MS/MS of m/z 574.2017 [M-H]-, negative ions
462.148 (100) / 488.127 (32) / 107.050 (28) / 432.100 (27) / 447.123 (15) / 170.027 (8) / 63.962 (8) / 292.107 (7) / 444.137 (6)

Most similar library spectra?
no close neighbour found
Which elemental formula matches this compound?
C31H33N3O6S
Annotate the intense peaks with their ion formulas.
444.137 C25H22N3O3S-; 170.027 C7H8NO2S-; 107.050 C7H7O-; 63.962 O2S-
Anyone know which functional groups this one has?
amide; methoxy; sulfonamide; carbamate; benzene ring; indole
Propose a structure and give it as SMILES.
COc1cc(C(=O)NS(=O)(=O)c2ccccc2C)ccc1Cc1cn(C)c2ccc(NC(=O)OC3CCCC3)cc12
What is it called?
zafirlukast
Which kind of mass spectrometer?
Orbitrap ID-X
Which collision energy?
45% (normalized)
